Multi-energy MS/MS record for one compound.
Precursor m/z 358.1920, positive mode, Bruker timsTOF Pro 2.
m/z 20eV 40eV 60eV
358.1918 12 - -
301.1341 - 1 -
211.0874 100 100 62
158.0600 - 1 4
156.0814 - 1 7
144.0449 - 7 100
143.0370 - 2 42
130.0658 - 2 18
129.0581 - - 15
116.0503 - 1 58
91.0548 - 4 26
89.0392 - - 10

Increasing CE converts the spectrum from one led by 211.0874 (C13H11N2O+) to one led by 144.0449 (C9H6NO+).
How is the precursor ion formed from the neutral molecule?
[M+H]+
Anyone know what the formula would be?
C23H23N3O
Best-matching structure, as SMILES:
c1cccc(CN(C(=O)c2cn(CCCC#N)c3ccccc23)C2CC2)c1
Proper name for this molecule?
N-benzyl-1-(3-cyanopropyl)-N-cyclopropyl-1H-indole-3-carboxamide
